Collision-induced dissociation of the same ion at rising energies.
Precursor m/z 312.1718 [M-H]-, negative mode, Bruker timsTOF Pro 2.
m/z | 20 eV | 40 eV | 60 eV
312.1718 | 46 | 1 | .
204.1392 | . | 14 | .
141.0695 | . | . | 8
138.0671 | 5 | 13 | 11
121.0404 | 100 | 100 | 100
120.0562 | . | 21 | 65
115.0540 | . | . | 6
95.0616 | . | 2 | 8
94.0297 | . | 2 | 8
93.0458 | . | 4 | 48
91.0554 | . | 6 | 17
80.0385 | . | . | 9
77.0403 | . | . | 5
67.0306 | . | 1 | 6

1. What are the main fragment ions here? 204.1392 C13H18NO-; 138.0671 C6H8N3O-; 121.0404 C6H5N2O-; 120.0562 C6H6N3-; 93.0458 C5H5N2-; 91.0554 C7H7-
2. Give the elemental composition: C18H23N3O2
3. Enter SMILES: O=C(CCc1c[nH]cn1)N1CCCC1(CO)Cc1ccccc1
4. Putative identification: 1-[2-benzyl-2-(hydroxymethyl)pyrrolidin-1-yl]-3-(1H-imidazol-4-yl)propan-1-one
